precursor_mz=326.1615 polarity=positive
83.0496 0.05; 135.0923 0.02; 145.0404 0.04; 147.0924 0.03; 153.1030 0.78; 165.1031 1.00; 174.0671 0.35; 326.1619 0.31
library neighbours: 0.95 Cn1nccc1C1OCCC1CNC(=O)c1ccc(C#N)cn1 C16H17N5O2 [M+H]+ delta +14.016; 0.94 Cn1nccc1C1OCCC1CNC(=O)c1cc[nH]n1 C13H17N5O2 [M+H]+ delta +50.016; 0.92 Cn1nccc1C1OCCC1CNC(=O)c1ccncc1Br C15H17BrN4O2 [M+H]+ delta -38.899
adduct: [M+H]+
candidate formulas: C17H19N5O2 (+1.1 ppm), C13H27NO6S (-5.2 ppm), C10H24FN7S2 (+7.3 ppm), C12H25FN3O4P (-7.5 ppm), C10H24N5O5P (+8.4 ppm); 30 CHNOPSFCl formulas within 10 ppm
formula: C17H19N5O2
groups: amide; nitrile; pyridine; pyrazole
smiles: C(NC(=O)c1ccc(C#N)c(C)n1)C1CCOC1c1ccnn1C
instrument: Bruker timsTOF Pro 2
collision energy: 20 eV
ccs: 183.3
